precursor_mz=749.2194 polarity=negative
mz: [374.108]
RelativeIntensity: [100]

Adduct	[2M-H]-
Neutral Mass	375.1140
Formula	C19H21NO5S
Precursor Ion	C38H41N2O10S2-
Fragments	374.108 C19H20NO5S-
Instrument	Bruker timsTOF Pro 2
Collision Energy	20 eV
Ccs	259.1
